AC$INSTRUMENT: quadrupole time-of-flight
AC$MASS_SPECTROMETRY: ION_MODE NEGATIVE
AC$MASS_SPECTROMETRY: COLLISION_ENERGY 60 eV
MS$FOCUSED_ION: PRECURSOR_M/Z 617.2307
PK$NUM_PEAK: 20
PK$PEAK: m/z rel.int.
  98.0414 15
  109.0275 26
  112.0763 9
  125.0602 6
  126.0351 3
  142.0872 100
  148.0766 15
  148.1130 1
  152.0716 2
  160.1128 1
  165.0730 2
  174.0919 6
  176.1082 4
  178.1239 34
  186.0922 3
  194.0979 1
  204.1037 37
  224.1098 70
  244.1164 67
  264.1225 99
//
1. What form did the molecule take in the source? [2M-H]-
2. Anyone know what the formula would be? C13H18F3NO4
3. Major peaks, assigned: 178.1239 C11H16NO-; 142.0872 C7H12NO2-; 109.0275 C4H4F3-
4. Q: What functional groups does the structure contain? carboxylic acid; amide; pyrrolidine; trifluoromethyl
5. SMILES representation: C1COCC(C)(C(=O)N2CCC(C(=O)O)(C(F)(F)F)C2)C1
